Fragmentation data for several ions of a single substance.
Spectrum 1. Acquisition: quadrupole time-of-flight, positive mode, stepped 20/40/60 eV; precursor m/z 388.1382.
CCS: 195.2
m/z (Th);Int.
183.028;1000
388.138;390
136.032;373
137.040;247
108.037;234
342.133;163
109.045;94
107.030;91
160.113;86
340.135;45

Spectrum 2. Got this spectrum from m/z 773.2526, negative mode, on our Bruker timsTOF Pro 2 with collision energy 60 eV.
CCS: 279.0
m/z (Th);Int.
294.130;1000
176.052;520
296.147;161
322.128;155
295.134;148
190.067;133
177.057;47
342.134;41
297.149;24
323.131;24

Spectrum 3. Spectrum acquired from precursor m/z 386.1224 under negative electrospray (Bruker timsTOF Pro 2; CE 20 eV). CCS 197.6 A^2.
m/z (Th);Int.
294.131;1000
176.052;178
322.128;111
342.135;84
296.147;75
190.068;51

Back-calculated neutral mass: 387.1309 from 388.1382 as [M+H]+, 387.1299 from 773.2526 as [2M-H]-, 387.1297 from 386.1224 as [M-H]-.
FORMULA: C21H22FNO3S
FRAGMENTS: from the [M-H]- precursor, 342.135 C20H21FNOS-; 296.147 C19H19FNO-; 294.131 C19H17FNO-; 190.068 C11H9FNO-; 176.052 C10H7FNO-
SMILES: CSCc1cc(C(=O)N2CCC(C(=O)O)(c3ccccc3)CC2)ccc1F
